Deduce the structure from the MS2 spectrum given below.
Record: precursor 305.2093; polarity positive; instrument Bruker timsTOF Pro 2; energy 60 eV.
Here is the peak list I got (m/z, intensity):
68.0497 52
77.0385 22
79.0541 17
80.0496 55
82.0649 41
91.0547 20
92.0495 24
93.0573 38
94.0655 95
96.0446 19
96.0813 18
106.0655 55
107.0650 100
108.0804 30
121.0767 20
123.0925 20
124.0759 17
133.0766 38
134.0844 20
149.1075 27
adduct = [M+H]+
formula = C15H24N6O
name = 4-[(3S,4S)-1-[2-(3,5-dimethyl-1H-pyrazol-1-yl)ethyl]-4-methoxypyrrolidin-3-yl]-1-methyl-1H-1,2,3-triazole
smiles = c1(C)cc(C)nn1CCN1CC(OC)C(c2cn(C)nn2)C1
